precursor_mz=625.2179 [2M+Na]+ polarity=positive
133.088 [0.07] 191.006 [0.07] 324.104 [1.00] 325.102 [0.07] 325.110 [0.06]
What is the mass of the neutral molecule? 301.1148
Molecular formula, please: C14H20FNO3S
Annotate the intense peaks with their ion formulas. 324.104 C14H20FNNaO3S+
What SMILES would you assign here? COc1ccc(F)cc1S(=O)(=O)N(C)C1CCCCC1
Instrument: Bruker timsTOF Pro 2
Collision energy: 60 eV
CCS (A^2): 244.6
